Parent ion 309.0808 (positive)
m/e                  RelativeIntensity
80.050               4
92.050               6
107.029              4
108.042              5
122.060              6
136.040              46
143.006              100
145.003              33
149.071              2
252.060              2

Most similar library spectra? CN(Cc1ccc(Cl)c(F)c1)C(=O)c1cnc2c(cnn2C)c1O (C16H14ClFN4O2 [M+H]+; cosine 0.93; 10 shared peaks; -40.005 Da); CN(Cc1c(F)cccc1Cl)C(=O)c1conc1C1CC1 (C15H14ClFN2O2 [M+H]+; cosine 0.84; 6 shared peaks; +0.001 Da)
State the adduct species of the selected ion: [M+H]+
Provide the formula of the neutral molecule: C15H14ClFN2O2
Give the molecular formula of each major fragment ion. 143.006 C7H5ClF+; 136.040 C7H6NO2+; 107.029 C7H4F+; 92.050 C6H6N+; 80.050 C5H6N+
Identify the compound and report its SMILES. Cc1cc(=O)c(C(=O)N(C)Cc2ccc(Cl)c(F)c2)c[nH]1
Identify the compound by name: N-[(4-chloro-3-fluorophenyl)methyl]-N,6-dimethyl-4-oxo-1,4-dihydropyridine-3-carboxamide
Instrument: Bruker timsTOF Pro 2
CE: 40 eV
CCS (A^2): 170.8
